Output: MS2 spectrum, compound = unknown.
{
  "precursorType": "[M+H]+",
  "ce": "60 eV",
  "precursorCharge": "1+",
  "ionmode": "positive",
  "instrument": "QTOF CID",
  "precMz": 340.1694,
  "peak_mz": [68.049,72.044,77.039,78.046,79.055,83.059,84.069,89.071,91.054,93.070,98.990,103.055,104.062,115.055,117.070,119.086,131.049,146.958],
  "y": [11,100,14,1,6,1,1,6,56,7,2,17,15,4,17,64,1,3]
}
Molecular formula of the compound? C16H25N3O3S. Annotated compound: N,N-dimethyl-4-(2,4,6-trimethylbenzenesulfonyl)piperazine-1-carboxamide. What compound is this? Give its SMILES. Cc1cc(C)c(S(=O)(=O)N2CCN(C(=O)N(C)C)CC2)c(C)c1.
